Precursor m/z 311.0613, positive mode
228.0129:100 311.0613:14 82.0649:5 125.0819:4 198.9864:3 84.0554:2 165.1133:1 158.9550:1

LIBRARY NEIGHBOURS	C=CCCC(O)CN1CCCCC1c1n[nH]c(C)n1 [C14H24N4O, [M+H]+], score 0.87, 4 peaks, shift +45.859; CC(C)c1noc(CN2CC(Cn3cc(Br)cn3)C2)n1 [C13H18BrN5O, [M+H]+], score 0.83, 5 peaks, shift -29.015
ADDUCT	[M+H]+
FORMULA	C11H15BrN6
GROUPS	tertiary amine; pyrazole; aryl bromide
SMILES	Cn1ncnc1CN1CC(Cn2cc(Br)cn2)C1
INSTRUMENT	Orbitrap ID-X
COLLISION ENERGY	30% (normalized)
